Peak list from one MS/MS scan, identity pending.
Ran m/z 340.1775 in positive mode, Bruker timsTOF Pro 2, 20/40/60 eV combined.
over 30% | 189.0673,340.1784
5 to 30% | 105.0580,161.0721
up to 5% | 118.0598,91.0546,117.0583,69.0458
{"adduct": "[M+H]+", "formula": "C18H21N5O2", "smiles": "O=C(NC1CCCC1n1ccnc1)c1ccc(N2CCNC2=O)cc1"}
